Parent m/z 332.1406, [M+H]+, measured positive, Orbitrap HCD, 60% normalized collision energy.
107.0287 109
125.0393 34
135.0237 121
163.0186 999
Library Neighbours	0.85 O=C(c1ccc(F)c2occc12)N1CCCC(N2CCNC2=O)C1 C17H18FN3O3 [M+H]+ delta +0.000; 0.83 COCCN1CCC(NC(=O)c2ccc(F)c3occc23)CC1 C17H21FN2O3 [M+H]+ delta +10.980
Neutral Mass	331.1332
Formula	C17H18FN3O3
Fragments	163.0186 C9H4FO2+; 135.0237 C8H4FO+; 107.0287 C7H4F+
Groups	amide; urea; benzene ring; piperidine; furan; aryl fluoride
Smiles	c1cc2cc(F)cc(C(=O)N3CCC(N4CCNC4=O)CC3)c2o1
